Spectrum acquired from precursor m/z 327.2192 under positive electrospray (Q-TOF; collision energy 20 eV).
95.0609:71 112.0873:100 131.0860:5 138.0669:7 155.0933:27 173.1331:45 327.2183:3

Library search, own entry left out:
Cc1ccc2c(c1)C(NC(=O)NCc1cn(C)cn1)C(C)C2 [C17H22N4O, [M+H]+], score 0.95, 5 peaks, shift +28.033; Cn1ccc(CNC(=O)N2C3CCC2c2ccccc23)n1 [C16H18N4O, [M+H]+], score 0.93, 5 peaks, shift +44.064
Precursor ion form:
[M+H]+
Anyone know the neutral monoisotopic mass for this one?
326.2107
Formulas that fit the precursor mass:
C18H31ClN2O (-1.7 ppm), C19H26N4O (+3.9 ppm), C15H32ClFN2O2 (-5.2 ppm), C11H30N6O3S (+5.9 ppm), C12H23FN10 (+8.6 ppm); 19 CHNOPSFCl formulas within 10 ppm
Deduce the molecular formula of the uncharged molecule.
C19H26N4O
Key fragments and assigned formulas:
173.1331 C13H17+, 155.0933 C6H11N4O+, 138.0669 C6H8N3O+, 131.0860 C10H11+, 112.0873 C5H10N3+, 95.0609 C5H7N2+
Which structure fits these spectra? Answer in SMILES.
CC(C)c1ccc2c(c1)C(NC(=O)NCc1cn(C)cn1)CCC2
